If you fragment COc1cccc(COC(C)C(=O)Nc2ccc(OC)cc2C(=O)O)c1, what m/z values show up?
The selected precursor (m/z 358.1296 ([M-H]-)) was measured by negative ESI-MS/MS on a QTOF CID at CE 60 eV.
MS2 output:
78.034 13; 92.026 2; 106.029 18; 106.041 36; 107.038 100; 134.024 80; 161.047 6
Ion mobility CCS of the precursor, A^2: 198.5
